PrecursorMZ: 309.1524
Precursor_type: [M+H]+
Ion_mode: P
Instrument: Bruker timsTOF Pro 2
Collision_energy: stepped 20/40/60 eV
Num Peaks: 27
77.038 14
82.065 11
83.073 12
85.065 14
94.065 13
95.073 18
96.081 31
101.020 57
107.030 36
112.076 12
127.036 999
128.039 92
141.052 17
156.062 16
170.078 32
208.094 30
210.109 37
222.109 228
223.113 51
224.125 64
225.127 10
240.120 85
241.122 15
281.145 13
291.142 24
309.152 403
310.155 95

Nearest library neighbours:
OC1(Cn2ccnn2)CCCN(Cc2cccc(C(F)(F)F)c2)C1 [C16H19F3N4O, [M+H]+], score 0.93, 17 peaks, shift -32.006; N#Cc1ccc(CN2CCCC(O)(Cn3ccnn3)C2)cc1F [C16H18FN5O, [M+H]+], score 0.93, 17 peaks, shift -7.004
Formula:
C15H18F2N4O
What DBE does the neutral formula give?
8
Structure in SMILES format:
OC1(Cn2ccnn2)CCCN(Cc2cccc(F)c2F)C1
